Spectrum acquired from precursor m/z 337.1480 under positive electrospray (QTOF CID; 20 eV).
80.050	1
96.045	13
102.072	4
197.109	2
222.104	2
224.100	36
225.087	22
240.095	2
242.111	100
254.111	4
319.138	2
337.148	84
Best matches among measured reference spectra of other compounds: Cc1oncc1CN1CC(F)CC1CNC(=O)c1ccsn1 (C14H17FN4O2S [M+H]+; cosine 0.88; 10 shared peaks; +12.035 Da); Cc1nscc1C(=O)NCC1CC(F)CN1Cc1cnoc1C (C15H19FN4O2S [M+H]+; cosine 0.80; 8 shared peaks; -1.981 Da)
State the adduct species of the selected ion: [M+H]+
Which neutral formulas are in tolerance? C18H22ClFN2O (+0.8 ppm), C16H18F2N4O2 (+2.8 ppm), C17H27Cl2FO (-4.7 ppm), C13H25ClN4O2S (+6.1 ppm), C12H25N4O3PS (+6.6 ppm); 53 CHNOPSFCl formulas within 10 ppm
Predicted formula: C16H18F2N4O2
Q: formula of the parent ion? C16H19F2N4O2+
Present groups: amide; tertiary amine; pyridine; pyrrolidine; aryl fluoride
Output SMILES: C1(CNC(=O)c2ccc(F)cn2)CC(F)CN1Cc1cnoc1C
